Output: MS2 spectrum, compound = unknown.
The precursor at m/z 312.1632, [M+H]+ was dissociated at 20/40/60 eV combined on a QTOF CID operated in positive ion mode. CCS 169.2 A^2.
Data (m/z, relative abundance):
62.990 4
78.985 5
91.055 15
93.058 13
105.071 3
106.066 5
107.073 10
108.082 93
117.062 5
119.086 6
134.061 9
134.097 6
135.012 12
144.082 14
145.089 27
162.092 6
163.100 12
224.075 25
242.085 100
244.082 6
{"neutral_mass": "311.1555", "formula": "C16H25NO3S", "smiles": "CS(=O)(=O)C(C)C(=O)N(c1cccc(C)c1)C(CC)CC"}
